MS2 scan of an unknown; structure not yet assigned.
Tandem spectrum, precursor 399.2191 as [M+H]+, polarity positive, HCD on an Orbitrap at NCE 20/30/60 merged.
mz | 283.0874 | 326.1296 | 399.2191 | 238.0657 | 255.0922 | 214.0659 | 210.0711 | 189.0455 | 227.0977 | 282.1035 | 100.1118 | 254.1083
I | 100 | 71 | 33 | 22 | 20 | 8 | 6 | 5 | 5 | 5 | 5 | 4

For [M+H]+ the neutral molecule weighs 399.2191 - 1.0073 = 398.2118.
34 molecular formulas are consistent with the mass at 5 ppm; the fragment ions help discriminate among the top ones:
C16H35ClN4O3S 0.0 ppm, 100%
C22H27FN4O2 0.0 ppm, 100%
C15H35N4O4PS +0.4 ppm, 100%
C12H25F3N10O2 +1.1 ppm, 98%
C13H30N6O8 -1.7 ppm, 98%
Parsimony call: C22H27FN4O2 (0.0 ppm, RDBE 11) beats C16H35ClN4O3S, which covers the fragments equally but needs more heteroatom kinds.
Diagnostic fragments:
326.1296 C18H17FN3O2+, loss of diethylamine (C4H11N)
283.0874 C16H12FN2O2+, loss of C6H16N2
282.1035 C16H13FN3O+, loss of C6H15NO
238.0657 C15H9FNO+, loss of C7H19N3O
227.0977 C14H12FN2+, loss of C8H16N2O2
210.0711 C14H9FN+, loss of C8H19N3O2
100.1118 C6H14N+, loss of C16H14FN3O2
Bond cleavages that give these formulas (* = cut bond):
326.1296 *CCNC(=O)c1c(C)[nH]c(C=C2C(=O)Nc3ccc(F)cc32)c1C
283.0874 *C(=O)c1c(C)[nH]c(C=C2C(=O)Nc3ccc(F)cc32)c1C
100.1118 *CCN(CC)CC
Class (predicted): Indoles and derivatives / Indolines
What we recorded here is Sunitinib, with formula C22H27FN4O2 and SMILES CCN(CC)CCNC(=O)c1c(C)[nH]c(C=C2C(=O)Nc3ccc(F)cc32)c1C.
This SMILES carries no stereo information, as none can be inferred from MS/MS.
